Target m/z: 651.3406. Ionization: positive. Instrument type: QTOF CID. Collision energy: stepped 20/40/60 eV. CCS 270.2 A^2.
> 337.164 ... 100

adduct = [2M+Na]+
formula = C17H22N4O2
precursor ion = C34H44N8NaO4+
